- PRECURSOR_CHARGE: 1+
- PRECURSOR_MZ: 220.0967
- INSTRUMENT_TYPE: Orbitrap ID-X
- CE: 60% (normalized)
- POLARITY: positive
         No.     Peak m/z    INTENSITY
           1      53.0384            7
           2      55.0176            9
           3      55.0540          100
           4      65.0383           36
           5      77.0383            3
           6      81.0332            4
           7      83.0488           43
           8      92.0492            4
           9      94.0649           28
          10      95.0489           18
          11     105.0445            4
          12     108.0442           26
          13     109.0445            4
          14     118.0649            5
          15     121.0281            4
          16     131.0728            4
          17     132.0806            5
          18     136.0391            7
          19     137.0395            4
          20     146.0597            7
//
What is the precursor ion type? [M+H]+
Formula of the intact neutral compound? C12H13NO3
Elucidated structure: CC1CC1C(=O)Nc1ccc(C(=O)O)cc1
